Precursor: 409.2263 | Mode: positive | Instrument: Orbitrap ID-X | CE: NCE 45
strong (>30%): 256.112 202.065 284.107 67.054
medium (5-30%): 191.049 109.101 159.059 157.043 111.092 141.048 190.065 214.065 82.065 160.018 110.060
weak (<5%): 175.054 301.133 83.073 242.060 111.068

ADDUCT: [M+H]+
NEUTRAL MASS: 408.2195
CANDIDATE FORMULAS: C20H32N4O3S (-1.2 ppm), C14H31F3N4O6 (-1.3 ppm), C28H28N2O (-2.8 ppm); 34 CHNOPSFCl formulas within 5 ppm
FORMULA: C20H32N4O3S
FRAGMENTS: 284.107 C12H18N3O3S+; 256.112 C11H18N3O2S+; 202.065 C7H12N3O2S+; 191.049 C6H11N2O3S+; 159.059 C6H11N2OS+; 157.043 C6H9N2OS+; 109.101 C8H13+; 67.054 C5H7+
NAME: N-[2-(CYCLOHEX-1-EN-1-YL)ETHYL]-1-{[1-(PROPAN-2-YL)-1H-IMIDAZOL-4-YL]SULFONYL}PIPERIDINE-4-CARBOXAMIDE
SMILES: CC(C)n1cnc(S(=O)(=O)N2CCC(C(=O)NCCC3=CCCCC3)CC2)c1
